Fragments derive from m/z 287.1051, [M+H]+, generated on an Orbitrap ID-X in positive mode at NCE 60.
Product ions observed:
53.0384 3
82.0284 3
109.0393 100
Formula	C13H11FN6O
Rdbe	11
Groups	amide, benzene ring, pyrazole, aryl fluoride
Smiles	n1c(NC(=O)c2cnn(C)c2)n[nH]c1-c1ccccc1F
